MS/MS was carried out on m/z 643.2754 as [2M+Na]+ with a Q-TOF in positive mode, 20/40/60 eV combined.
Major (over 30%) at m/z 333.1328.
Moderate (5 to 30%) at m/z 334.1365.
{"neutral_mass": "310.1430", "formula": "C17H18N4O2", "precursor_ion": "C34H36N8NaO4+", "fragments": "333.1328 C17H18N4NaO2+"}
